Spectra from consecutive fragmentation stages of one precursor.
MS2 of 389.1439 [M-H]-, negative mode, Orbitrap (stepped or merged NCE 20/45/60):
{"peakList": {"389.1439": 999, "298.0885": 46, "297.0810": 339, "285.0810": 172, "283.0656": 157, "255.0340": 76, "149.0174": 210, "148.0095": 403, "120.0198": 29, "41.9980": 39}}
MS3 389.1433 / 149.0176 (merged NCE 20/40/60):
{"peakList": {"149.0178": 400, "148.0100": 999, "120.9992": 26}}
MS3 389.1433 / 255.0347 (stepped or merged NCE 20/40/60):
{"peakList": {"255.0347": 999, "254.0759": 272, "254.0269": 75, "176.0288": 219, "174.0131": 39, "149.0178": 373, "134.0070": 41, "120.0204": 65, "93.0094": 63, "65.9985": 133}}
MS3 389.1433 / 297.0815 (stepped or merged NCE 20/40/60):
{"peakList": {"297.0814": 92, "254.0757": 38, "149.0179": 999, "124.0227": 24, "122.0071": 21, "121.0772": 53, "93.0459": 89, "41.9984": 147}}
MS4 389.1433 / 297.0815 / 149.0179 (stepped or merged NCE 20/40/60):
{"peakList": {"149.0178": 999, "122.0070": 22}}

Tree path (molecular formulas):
C22H21N4OS-, minus C10H14 gives C12H7N4OS-
C22H21N4OS-, minus C7H8 gives C15H13N4OS-
{"formula": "C22H22N4OS", "smiles": "CCCc1[nH]n(-c2nc3ccccc3s2)c(=O)c1C=NCCc1ccccc1"}
